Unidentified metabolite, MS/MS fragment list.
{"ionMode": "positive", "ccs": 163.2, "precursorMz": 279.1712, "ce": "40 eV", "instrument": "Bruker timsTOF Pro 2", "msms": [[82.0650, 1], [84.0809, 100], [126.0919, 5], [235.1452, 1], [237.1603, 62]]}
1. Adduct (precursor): [M+H]+
2. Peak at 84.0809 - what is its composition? C5H10N+
3. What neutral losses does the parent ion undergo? C2H2O (ketene) to 237.1603
4. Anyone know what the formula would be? C15H22N2O3
5. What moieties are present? amide; imide; piperidine
6. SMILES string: CC(=O)N1CCCC(N2C(=O)CC3(CCCC3)C2=O)C1
